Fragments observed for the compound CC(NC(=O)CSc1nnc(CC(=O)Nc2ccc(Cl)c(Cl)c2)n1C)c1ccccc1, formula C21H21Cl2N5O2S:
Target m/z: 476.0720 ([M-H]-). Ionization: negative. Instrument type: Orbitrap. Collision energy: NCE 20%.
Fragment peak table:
289.112: 100 / 476.071: 43 (C21H20Cl2N5O2S-) / 283.015: 24 (C11H9Cl2N4O-) / 142.044: 6 (C7H9ClN-) / 168.023: 6 (C8H7ClNO-) / 354.982: 3 (C13H9Cl2N4O2S-) / 114.038: 2 / 127.020: 2 / 313.979: 2
